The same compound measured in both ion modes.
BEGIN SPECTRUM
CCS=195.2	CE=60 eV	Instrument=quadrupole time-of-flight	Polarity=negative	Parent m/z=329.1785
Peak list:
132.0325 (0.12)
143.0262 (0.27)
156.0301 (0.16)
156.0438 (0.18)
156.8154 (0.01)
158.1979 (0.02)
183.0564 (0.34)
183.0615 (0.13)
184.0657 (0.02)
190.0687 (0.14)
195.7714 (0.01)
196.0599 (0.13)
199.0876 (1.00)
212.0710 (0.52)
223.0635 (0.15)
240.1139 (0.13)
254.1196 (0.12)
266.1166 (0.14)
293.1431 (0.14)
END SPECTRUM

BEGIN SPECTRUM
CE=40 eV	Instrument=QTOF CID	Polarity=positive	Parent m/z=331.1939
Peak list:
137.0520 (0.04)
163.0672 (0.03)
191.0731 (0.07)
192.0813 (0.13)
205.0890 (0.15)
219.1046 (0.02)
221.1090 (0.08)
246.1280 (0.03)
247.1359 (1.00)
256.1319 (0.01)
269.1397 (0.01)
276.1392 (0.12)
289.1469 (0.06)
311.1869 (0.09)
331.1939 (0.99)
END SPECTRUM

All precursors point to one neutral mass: 330.1858 from 329.1785 as [M-H]-, 330.1866 from 331.1939 as [M+H]+.
What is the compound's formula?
C18H23FN4O
MS2 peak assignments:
from the [M+H]+ precursor, 311.1869 C18H23N4O+; 276.1392 C14H17FN4O+; 247.1359 C13H16FN4+; 205.0890 C10H10FN4+; 191.0731 C9H8FN4+
What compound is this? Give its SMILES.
CC(C)CC(=O)Nc1cc(-c2nnc3n2CCCCC3)ccc1F
